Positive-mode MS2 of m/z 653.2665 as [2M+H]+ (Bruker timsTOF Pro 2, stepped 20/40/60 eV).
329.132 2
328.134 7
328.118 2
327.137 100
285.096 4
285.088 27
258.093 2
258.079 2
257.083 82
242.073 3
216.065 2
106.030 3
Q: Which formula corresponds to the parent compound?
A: C16H15FN6O
Q: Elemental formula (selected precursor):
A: C32H31F2N12O2+
Q: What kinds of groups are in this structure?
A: amide, benzene ring, pyridine, aryl fluoride
Q: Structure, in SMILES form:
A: c1cc(NC(=O)c2cccnc2)cc(F)c1-c1nnnn1C(C)C
